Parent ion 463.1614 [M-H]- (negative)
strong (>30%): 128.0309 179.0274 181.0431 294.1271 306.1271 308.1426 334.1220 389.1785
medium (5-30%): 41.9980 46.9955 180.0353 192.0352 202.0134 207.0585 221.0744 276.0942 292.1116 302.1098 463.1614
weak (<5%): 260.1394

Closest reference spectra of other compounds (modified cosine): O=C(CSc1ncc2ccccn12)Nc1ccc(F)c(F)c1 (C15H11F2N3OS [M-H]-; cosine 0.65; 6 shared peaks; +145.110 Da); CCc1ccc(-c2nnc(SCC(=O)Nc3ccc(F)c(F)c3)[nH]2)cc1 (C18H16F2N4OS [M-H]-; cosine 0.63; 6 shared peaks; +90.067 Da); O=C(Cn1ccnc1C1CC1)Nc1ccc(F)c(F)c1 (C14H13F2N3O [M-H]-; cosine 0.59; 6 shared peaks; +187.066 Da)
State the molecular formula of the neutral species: C22H26F2N4O3S
Peak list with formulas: 306.1271 C15H20N3O2S-, 294.1271 C14H20N3O2S-, 128.0309 C6H4F2N-
Enter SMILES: C(=O)(CSc1nc(=O)n(CCN2CCOCC2)c2c1CCCC2)Nc1ccc(F)c(F)c1
MS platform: Orbitrap ID-X
Energy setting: NCE 20/45/60 merged
